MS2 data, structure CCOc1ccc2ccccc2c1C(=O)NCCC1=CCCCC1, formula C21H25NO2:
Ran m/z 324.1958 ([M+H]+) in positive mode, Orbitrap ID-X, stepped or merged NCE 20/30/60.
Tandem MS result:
S, > 30 %: 171.0440, 199.0751. M, 5–30 %: 67.0540, 143.0490, 181.0646, 324.1955. W, ≤ 5 %: 115.0541.
